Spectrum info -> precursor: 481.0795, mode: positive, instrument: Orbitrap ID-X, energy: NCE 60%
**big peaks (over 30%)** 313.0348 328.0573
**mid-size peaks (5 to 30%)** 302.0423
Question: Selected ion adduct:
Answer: [M+H]+
Question: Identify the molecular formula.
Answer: C21H20O11S
Question: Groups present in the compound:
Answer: phenol; methoxy; sulfate ester; benzene ring
Question: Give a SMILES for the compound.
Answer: COc1c2c(c(O)c3c(=O)c4c(OC)c(OS(=O)(=O)O)ccc4oc13)C1CCCC(C)(O2)O1
